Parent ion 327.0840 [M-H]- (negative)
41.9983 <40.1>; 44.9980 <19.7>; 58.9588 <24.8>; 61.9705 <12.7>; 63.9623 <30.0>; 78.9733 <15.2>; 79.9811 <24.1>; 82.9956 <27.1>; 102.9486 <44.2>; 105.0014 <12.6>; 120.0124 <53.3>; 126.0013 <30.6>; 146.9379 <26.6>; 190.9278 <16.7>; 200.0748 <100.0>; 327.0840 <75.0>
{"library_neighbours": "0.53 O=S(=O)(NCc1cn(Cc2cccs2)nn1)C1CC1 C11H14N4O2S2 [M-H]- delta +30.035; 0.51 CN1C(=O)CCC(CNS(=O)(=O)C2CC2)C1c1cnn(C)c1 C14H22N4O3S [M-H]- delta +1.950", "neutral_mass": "328.0915", "candidate_formulas": "C13H22ClFO4S (+0.4 ppm), C14H20N2O3S2 (-0.8 ppm), C17H16F4S (+1.2 ppm), C13H20Cl2F2N2O (-2.4 ppm), C22H13FO2 (+4.0 ppm); 36 CHNOPSFCl formulas within 5 ppm", "formula": "C14H20N2O3S2", "diagnostic_ions": "41.9983 = cyanate", "smiles": "O=C(NCC1CCN(S(=O)(=O)C2CC2)CC1)c1ccsc1", "instrument": "Orbitrap ID-X, MSn scans merged into one pseudo-MS2", "collision_energy": "stepped or merged NCE 20/30/40/60"}
